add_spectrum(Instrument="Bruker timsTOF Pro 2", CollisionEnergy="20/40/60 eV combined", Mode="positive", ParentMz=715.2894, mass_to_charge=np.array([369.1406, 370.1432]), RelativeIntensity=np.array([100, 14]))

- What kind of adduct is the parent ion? [2M+Na]+
- What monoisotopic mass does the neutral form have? 346.1504
- What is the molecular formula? C16H21F3N2O3
- Precursor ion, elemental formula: C32H42F6N4NaO6+
